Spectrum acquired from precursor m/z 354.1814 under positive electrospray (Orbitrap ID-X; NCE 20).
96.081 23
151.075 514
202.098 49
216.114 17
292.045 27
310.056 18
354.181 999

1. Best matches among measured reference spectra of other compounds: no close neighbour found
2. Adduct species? [M+H]+
3. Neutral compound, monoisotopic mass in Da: 353.1739
4. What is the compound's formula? C20H23N3O3
5. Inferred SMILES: o1c(N2CCN(Cc3cc(OC)cc(OC)c3)CC2)nc2ccccc12
